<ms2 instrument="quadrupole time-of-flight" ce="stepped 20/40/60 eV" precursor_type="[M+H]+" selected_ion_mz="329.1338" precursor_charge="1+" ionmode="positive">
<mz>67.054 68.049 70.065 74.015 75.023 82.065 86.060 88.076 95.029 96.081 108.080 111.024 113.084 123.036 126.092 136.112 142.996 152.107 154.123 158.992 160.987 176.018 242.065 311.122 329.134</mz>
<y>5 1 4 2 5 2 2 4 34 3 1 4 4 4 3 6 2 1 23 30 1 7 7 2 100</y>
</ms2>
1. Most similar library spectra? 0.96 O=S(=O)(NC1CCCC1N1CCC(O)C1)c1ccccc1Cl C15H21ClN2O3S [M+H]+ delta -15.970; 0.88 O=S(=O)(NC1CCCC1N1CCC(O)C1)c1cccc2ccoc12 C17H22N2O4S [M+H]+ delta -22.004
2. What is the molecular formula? C15H21FN2O3S
3. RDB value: 6
4. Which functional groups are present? alcohol, tertiary amine, sulfonamide, benzene ring, pyrrolidine, aryl fluoride
5. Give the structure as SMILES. O=S(=O)(NC1CCCC1N1CCC(O)C1)c1ccccc1F
6. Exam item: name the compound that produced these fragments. 2-fluoro-N-[(1R,2S)-2-(3-hydroxypyrrolidin-1-yl)cyclopentyl]benzene-1-sulfonamide
